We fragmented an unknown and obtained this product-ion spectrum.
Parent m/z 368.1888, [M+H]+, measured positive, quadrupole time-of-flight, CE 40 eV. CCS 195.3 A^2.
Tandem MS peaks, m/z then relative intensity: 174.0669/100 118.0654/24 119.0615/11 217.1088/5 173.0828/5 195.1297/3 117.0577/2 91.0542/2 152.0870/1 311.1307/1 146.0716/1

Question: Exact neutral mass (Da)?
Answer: 367.1808
Question: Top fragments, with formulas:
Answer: 217.1088 C11H13N4O+, 195.1297 C11H16FN2+, 174.0669 C9H8N3O+, 118.0654 C8H8N+
Question: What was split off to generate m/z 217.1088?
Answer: C9H10FN
Question: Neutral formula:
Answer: C20H22FN5O
Question: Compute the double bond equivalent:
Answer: 12
Question: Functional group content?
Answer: amide; aniline nitrogen; benzene ring; piperazine; pyrazole; aryl fluoride
Question: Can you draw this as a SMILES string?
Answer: CC1CN(c2cccc(F)c2)CCN1C(=O)c1cc(-c2ccn(C)c2)[nH]n1
